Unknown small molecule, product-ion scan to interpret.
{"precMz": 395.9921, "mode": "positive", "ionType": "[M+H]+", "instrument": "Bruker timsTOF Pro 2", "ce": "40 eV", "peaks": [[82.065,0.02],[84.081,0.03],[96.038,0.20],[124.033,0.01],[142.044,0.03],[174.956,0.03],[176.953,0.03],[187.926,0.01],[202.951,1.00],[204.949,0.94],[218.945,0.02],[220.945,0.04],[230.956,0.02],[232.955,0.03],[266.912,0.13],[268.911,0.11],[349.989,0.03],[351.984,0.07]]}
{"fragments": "266.912 C7H5BrFO3S+; 202.951 C7H5BrFO+; 174.956 C6H5BrF+; 96.038 C6H5F+", "formula": "C13H15BrFNO5S", "groups": "carboxylic acid, methoxy, sulfonamide, benzene ring, pyrrolidine, aryl fluoride, aryl bromide", "smiles": "COc1ccc(Br)c(S(=O)(=O)N2C(C)CCC2C(=O)O)c1F", "name": "(2S,5S)-1-(6-bromo-2-fluoro-3-methoxybenzenesulfonyl)-5-methylpyrrolidine-2-carboxylic acid"}
